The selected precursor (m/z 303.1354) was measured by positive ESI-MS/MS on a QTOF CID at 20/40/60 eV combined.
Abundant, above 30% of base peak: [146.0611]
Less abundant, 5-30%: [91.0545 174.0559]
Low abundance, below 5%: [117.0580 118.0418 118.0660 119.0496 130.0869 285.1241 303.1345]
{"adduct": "[M+H]+", "formula": "C16H18N2O4", "smiles": "C(=O)(O)CC1CCCN1C(=O)CN1Cc2ccccc2C1=O"}
